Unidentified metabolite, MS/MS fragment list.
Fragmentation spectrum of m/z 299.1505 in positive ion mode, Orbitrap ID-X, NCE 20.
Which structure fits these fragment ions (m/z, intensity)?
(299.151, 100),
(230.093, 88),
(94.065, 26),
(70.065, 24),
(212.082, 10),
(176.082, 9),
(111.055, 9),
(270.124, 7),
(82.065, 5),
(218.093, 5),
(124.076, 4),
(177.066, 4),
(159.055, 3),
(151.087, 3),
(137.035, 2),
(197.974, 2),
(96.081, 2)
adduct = [M+H]+
precursor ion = C16H19N4O2+
fragments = 230.093 C12H12N3O2+; 94.065 C6H8N+; 70.065 C4H8N+
diagnostic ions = 70.065 = pyrrolinium (proline/pyrrolidine immonium)
formula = C16H18N4O2
groups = amide; secondary amine; benzene ring; pyrrolidine
smiles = O=C(Cc1noc(C2CC23CCNC3)n1)Nc1ccccc1
name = 2-(5-{5-azaspiro[2.4]heptan-1-yl}-1,2,4-oxadiazol-3-yl)-N-phenylacetamide
